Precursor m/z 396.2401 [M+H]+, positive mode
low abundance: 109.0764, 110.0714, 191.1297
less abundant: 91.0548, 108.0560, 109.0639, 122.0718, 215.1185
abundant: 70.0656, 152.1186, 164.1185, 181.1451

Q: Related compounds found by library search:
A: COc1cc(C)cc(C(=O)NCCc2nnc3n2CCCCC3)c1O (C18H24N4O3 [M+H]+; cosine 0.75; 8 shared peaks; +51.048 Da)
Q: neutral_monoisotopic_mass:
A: 395.2321
Q: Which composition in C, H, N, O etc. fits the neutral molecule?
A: C22H29N5O2
Q: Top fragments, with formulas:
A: 181.1451 C9H17N4+; 164.1185 C9H14N3+; 152.1186 C8H14N3+; 122.0718 C6H8N3+; 70.0656 C4H8N+
Q: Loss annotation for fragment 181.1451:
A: C13H13NO2
Q: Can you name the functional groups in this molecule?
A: amide, benzene ring, pyrrolidine
Q: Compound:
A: 1-(2-phenylacetyl)-N-(2-{5H,6H,7H,8H,9H-[1,2,4]triazolo[4,3-a]azepin-3-yl}ethyl)pyrrolidine-2-carboxamide
Q: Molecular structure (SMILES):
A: O=C(NCCc1nnc2n1CCCCC2)C1CCCN1C(=O)Cc1ccccc1
Q: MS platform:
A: Bruker timsTOF Pro 2
Q: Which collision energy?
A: 60 eV
Q: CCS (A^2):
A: 191.7
